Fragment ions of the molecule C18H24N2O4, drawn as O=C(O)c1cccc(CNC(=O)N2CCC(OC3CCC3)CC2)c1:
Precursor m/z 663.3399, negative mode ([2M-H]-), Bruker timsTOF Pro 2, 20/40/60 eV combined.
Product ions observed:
big peaks (over 30%) | 331.167 [C18H23N2O4-]
mid-size peaks (5 to 30%) | 233.130 [C13H17N2O2-] 176.035 [C9H6NO3-] 104.050 [C7H6N-] 132.046 [C8H6NO-]
CCS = 257.6
